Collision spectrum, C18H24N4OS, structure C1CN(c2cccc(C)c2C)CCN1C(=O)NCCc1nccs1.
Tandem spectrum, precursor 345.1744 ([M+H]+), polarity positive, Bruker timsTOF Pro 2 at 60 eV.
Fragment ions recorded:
high: 112.0220 [C5H6NS+]
mid: 99.0140 [C4H5NS+] / 105.0705 [C8H9+] / 131.0732 [C9H9N+] / 132.0814 [C9H10N+] / 133.0892 [C9H11N+] / 146.0972 [C10H12N+] / 148.1125 [C10H14N+] / 155.0278 [C6H7N2OS+]
low: 118.0662 [C8H8N+] / 130.0654 [C9H8N+] / 191.1547 [C12H19N2+]
Ion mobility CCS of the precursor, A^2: 190.3
